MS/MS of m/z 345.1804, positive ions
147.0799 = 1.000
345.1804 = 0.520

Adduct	[M+H]+
Neutral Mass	344.1736
Formula	C19H24N2O4
Groups	amide, imide, benzene ring, piperidine, morpholine
Smiles	CCCc1ccc(C(=O)N2CCC(N3C(=O)COCC3=O)CC2)cc1
Instrument	Orbitrap ID-X
Collision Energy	NCE 20%
